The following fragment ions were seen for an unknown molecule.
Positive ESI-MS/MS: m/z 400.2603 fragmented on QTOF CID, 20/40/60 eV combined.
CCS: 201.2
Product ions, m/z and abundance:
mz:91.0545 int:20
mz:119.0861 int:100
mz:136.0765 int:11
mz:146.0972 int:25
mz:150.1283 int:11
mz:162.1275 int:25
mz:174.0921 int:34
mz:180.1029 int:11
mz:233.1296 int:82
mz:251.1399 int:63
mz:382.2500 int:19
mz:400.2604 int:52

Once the [M+H]+ adduct is accounted for, M = 400.2603 - 1.0073 = 399.2530 Da.
Mass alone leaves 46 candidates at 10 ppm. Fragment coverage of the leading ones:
C16H33N9OS +0.4 ppm, 94%
C23H33N3O3 +2.1 ppm, 94%
C18H34ClN7O +4.2 ppm, 85%
C17H34N7O2P +4.7 ppm, 94%
Fragment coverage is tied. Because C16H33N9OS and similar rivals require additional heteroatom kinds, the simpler C23H33N3O3 is chosen (+2.1 ppm; RDBE 9).
Main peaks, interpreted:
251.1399 C13H19N2O3+, loss of C10H15N
233.1296 C13H17N2O2+, loss of C10H17NO
174.0921 C11H12NO+, loss of C12H22N2O2
146.0972 C10H12N+, loss of C13H22N2O3
119.0861 C9H11+, loss of C14H23N3O3
Structural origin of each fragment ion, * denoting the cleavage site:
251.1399 *C(=O)C12CC(CNC(C)=O)(C1)OC21CCNCC1
233.1296 *CN(C)C(=O)C12CC(C*)(C1)OC21CCNCC1
174.0921 *C(=O)N(C)Cc1ccc(CC)cc1
146.0972 *N(C)Cc1ccc(CC)cc1
Hence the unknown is CCc1ccc(CN(C)C(=O)C23CC(CNC(C)=O)(C2)OC32CCNCC2)cc1, corresponding to C23H33N3O3.
